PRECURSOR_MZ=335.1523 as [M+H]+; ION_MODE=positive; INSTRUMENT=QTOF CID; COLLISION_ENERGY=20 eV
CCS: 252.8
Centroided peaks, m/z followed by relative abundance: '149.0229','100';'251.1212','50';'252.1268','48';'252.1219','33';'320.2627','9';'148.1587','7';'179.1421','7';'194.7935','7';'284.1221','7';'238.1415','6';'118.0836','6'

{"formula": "C16H19FN4O3", "groups": "amide; tertiary amine; benzene ring; piperazine; aryl fluoride", "smiles": "Cc1noc(C2CN(C(=O)COc3ccccc3F)CCN2C)n1"}
